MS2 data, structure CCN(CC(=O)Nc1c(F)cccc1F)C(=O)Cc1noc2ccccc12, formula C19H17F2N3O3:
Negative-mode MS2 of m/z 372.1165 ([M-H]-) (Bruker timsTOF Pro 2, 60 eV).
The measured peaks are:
strong (>30%): 118.030 125.028 136.021
medium (5-30%): 164.039 128.032 116.014 173.072 126.036
